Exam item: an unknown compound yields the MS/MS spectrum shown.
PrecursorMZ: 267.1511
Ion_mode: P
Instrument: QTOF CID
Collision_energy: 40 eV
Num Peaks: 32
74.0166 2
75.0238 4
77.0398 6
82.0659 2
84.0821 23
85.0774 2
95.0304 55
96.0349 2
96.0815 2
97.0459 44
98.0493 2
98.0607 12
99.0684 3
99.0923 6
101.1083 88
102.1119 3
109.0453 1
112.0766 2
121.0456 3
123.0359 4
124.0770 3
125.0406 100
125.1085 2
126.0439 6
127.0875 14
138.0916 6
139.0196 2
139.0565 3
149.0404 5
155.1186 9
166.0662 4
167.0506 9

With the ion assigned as [M+H]+, the free molecule has mass 267.1511 - 1.0073 = 266.1438.
Even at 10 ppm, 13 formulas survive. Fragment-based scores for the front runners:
C14H19FN2O2 +2.9 ppm, 96%
C9H20ClFN6 +6.1 ppm, 60%
C17H18N2O +7.2 ppm, 72%
A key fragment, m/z 95.0304, matches C6H4F+ derived from C14H19FN2O2 and has no counterpart in C17H18N2O.
Going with C14H19FN2O2 here - most fragments fit it, +2.9 ppm off, RDBE 6.
Identify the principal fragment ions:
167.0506 C9H8FO2+, loss of C5H12N2
155.1186 C8H15N2O+, loss of C6H5FO
127.0875 C6H11N2O+, loss of C8H9FO
125.0406 C7H6FO+, loss of C7H14N2O
101.1083 C5H13N2+, loss of C9H7FO2
98.0607 C5H8NO+, loss of C9H12FNO
97.0459 C6H6F+, loss of C8H14N2O2
95.0304 C6H4F+, loss of C8H16N2O2
84.0821 C5H10N+, loss of C9H10FNO2
The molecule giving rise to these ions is CC1CN(C(=O)CCOc2ccc(F)cc2)CCN1 (C14H19FN2O2).
